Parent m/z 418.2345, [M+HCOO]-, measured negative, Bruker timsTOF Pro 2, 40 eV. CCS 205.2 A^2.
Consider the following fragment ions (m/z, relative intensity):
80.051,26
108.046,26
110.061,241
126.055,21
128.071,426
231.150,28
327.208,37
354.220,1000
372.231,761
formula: C21H31N3O3
smiles: CC1(C(=O)NCC2(C(N)=O)CCOCC2)CCN(Cc2ccccc2)CC1
